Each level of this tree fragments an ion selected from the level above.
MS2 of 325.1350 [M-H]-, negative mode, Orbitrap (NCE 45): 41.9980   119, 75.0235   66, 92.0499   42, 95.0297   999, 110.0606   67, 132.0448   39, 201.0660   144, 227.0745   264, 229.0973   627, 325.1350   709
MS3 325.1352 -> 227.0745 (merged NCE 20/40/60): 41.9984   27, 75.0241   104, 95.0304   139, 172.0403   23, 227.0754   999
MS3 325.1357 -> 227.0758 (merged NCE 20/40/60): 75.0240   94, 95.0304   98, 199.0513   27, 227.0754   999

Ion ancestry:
C19H18FN2O2- -(C5H8NO)-> C14H10FNO-
Deduce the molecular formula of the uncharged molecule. C19H19FN2O2
Identify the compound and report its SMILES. c1cc(CC(=O)N2CCCC2)ccc1NC(=O)c1cccc(F)c1
